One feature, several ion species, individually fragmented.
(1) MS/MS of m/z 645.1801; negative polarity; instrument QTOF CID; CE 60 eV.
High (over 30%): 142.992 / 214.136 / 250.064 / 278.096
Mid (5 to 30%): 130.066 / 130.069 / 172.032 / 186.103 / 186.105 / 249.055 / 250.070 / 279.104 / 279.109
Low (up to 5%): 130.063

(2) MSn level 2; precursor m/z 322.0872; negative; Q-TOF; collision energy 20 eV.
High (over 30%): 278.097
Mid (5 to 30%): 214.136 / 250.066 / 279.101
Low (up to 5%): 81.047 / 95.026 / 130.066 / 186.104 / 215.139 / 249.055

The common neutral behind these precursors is 323.0937 from 645.1801 as [2M-H]-, 323.0945 from 322.0872 as [M-H]-.
Question: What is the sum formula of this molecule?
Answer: C14H17N3O4S
Question: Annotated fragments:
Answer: from the [M-H]- precursor, 278.097 C13H16N3O2S-, 250.066 C11H12N3O2S-
Question: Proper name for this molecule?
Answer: 2-[3-(1-ethyl-2-methyl-1H-imidazole-4-sulfonamido)phenyl]acetic acid
Question: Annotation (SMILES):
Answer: c1ccc(NS(=O)(=O)c2cn(CC)c(C)n2)cc1CC(=O)O
